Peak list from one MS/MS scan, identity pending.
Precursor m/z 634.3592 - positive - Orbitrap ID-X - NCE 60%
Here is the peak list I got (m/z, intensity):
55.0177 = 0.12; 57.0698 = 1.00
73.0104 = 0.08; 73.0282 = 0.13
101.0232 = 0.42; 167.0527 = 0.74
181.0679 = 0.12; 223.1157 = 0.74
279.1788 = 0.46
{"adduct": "[M+NH4]+", "neutral_mass": "616.3256", "formula": "C35H52O5S2", "rdbe": "10", "name": "Succinobucol", "smiles": "CC(C)(Sc1cc(C(C)(C)C)c(O)c(C(C)(C)C)c1)Sc1cc(C(C)(C)C)c(OC(=O)CCC(=O)O)c(C(C)(C)C)c1"}
